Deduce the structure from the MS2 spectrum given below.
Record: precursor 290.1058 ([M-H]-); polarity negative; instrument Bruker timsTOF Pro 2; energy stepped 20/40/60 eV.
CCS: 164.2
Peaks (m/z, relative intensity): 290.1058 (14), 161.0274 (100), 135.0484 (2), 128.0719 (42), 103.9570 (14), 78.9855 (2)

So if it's [M-H]-, the molecule itself is 290.1058 + 1.0073 = 291.1131 Da.
29 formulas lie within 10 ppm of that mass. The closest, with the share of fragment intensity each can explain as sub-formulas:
C12H21NO5S -3.3 ppm, 100%
C10H20F3NO3S +5.1 ppm, 100%
C8H17N7O3S +5.9 ppm, 100%
C13H23ClNO2P -8.3 ppm, 98%
Product-ion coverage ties C12H21NO5S with C8H17N7O3S; formula assigned as C12H21NO5S (-3.3 ppm, RDBE 3).
With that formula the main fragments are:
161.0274 C6H9O3S-, loss of C6H11NO2
128.0719 C6H10NO2-, loss of C6H10O3S
103.9570 C2O3S-, loss of C10H20NO2
Assign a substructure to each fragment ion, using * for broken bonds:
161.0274 *C(=O)CS(=O)(=O)CC(C)C
128.0719 *N1CCCC(C(=O)O)C1
103.9570 *C(=O)CS(*)(=O)=O
Verdict: 1-[2-(2-methylpropanesulfonyl)acetyl]piperidine-3-carboxylic acid, formula C12H21NO5S, SMILES CC(C)CS(=O)(=O)CC(=O)N1CCCC(C(=O)O)C1.
